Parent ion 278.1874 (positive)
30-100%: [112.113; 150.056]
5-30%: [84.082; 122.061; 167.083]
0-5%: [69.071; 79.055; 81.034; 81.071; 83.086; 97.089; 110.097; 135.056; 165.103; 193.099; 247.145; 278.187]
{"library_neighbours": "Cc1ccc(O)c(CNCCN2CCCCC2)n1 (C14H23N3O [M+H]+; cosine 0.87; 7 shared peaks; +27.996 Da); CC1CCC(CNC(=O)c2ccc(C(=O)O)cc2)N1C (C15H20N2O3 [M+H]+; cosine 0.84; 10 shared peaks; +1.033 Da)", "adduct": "[M+H]+", "candidate_formulas": "C13H28NO3P (-2.0 ppm), C15H23N3O2 (+4.0 ppm), C10H24ClN7 (+7.0 ppm), C12H27N3O2S (-8.2 ppm); 9 CHNOPSFCl formulas within 10 ppm", "formula": "C15H23N3O2", "precursor_ion": "C15H24N3O2+", "fragments": "167.083 C8H11N2O2+, 150.056 C8H8NO2+, 122.061 C7H8NO+, 112.113 C7H14N+, 84.082 C5H10N+", "groups": "amide; methoxy; tertiary amine; pyridine; piperidine", "smiles": "COc1cc(C(=O)NC2CCN(C)C(C)C2)cc(C)n1", "instrument": "Bruker timsTOF Pro 2", "collision_energy": "40 eV"}
